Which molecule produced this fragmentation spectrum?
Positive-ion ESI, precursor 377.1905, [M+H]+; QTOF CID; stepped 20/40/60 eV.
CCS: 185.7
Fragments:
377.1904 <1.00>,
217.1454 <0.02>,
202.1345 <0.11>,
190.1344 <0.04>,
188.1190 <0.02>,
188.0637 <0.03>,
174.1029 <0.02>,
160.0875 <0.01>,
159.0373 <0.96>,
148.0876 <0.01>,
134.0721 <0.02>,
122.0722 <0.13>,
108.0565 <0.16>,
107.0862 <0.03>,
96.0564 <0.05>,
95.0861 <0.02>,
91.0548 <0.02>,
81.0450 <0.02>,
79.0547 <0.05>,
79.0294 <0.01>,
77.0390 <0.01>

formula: C18H22F2N6O
smiles: Cn1nc(C(=O)N2CCC3(CCCN(c4ncccn4)C3)C2)cc1C(F)F
